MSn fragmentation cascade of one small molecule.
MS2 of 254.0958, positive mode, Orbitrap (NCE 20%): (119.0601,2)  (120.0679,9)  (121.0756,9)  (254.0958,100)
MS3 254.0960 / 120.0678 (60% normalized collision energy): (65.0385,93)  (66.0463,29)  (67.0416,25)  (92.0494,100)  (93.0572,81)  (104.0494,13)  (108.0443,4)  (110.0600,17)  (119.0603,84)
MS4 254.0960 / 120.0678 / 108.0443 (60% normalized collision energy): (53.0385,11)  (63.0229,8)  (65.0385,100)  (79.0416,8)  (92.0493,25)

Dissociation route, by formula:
C11H16N3O2S+, minus C4H8NO2S gives C7H8N2+
- Precursor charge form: [M+H]+
- Which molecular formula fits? C11H15N3O2S
- Inferred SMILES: O=S(=O)(N1CCCC1)N1CCc2cccnc21
